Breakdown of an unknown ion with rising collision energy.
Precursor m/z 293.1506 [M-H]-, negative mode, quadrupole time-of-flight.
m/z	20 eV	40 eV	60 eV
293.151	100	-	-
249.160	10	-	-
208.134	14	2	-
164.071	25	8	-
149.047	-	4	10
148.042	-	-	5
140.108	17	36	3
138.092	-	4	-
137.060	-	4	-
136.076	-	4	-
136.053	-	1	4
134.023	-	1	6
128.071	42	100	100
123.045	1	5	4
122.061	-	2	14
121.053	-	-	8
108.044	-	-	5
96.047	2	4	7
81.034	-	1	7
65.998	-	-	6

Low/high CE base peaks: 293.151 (C15H21N2O4-) / 128.071 (C6H10NO2-).
Determine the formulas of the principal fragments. 208.134 C12H18NO2-; 164.071 C9H10NO2-; 140.108 C8H14NO-; 128.071 C6H10NO2-; 122.061 C7H8NO-
Based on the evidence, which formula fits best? C15H22N2O4
Elucidated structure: Cc1noc(C)c1CC(C)C(=O)N1CCCCC1C(=O)O
